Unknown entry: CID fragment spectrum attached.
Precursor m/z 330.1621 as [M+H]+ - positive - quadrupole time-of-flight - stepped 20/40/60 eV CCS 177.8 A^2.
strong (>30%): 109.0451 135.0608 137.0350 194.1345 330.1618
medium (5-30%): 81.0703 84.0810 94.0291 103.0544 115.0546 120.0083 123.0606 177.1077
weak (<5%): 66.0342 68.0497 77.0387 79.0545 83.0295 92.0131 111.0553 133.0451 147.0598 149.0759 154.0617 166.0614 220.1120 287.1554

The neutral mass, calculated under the [M+H]+ assumption, is 330.1621 - 1.0073 = 329.1548 Da.
formula_candidates=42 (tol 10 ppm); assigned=C18H20FN3O2; error=+2.6 ppm; rdbe=10
Given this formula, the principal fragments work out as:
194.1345 C12H17FN+, loss of C6H4N2O2
177.1077 C12H14F+, loss of C6H7N3O2
137.0350 C6H5N2O2+, loss of C12H16FN
135.0608 C9H8F+, loss of C9H13N3O2
123.0606 C8H8F+, loss of C10H13N3O2
120.0083 C6H2NO2+, loss of C12H19FN2
109.0451 C7H6F+, loss of C11H15N3O2; fluorobenzyl
94.0291 C5H4NO+, loss of C13H17FN2O
81.0703 C6H9+, loss of C12H12FN3O2
Give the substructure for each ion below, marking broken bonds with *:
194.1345 *N1CCCC1(C)Cc1cccc(F)c1
177.1077 *CCCC(*)(C)Cc1cccc(F)c1
137.0350 *C(=O)c1cc(C(N)=O)c[nH]1
135.0608 *C(*)(C)Cc1cccc(F)c1
The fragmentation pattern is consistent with CC1(Cc2cccc(F)c2)CCCN1C(=O)c1cc(C(N)=O)c[nH]1, formula C18H20FN3O2.
